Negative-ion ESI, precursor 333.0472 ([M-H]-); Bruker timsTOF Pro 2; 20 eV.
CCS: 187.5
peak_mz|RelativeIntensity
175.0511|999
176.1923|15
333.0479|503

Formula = C16H15ClN2O2S
Fragments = 175.0511 C9H7N2O2-
Rdbe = 10
Groups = amide, thioether, benzene ring, aryl chloride
Smiles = CSc1ccc(Cl)c(C(=O)Nc2cccc(NC(C)=O)c2)c1
